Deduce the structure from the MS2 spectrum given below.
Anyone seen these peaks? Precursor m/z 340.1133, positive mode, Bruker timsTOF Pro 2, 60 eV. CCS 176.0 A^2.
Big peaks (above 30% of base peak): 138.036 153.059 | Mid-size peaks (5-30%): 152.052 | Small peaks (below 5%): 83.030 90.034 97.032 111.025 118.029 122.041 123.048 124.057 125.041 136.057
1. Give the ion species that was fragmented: [M+H]+
2. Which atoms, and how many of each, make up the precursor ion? C15H19FN3O3S+
3. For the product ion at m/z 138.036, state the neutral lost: C8H14N2O2S
4. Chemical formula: C15H18FN3O3S
5. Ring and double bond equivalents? 8
6. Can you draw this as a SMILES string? CC(C)Cn1cnc(S(=O)(=O)N2CCOc3cccc(F)c32)c1
